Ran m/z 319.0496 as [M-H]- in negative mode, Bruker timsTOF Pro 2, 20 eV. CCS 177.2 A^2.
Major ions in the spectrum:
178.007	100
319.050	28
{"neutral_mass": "320.0564", "formula": "C15H13ClN2O4", "precursor_ion": "C15H12ClN2O4-", "fragments": "178.007 C9H5ClNO-", "rdbe": "10", "groups": "carboxylic acid; amide; benzene ring; pyrrolidine; aryl chloride", "smiles": "C1C(C(=O)O)CCN1C(=O)c1cc(-c2cccc(Cl)c2)on1"}
